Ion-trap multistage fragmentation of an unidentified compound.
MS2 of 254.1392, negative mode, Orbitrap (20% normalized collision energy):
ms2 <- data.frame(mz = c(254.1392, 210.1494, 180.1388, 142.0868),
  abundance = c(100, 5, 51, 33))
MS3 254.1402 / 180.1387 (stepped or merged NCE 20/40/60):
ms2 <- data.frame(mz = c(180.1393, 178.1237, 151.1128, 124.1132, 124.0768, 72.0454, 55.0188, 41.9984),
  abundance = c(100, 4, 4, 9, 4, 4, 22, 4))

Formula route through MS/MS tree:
C13H20NO4-, minus C2H2O3 gives C11H18NO-
{"adduct": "[M-H]-", "formula": "C13H21NO4", "smiles": "CC1CCCN(C(=O)C2CCCOC2)C1C(=O)O"}
